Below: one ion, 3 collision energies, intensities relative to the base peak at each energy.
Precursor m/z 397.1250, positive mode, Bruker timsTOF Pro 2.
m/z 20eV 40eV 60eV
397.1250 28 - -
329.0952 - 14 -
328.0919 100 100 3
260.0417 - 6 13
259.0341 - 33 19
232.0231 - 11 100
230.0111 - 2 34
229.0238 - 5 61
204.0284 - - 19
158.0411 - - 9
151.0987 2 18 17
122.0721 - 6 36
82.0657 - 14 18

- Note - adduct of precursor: [M+H]+
- Which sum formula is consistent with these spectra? C19H17FN6OS
- Report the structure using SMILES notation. O=c1[nH]c(CN2CCCC2c2ncn[nH]2)nc2cc(-c3ccc(F)cc3)sc12
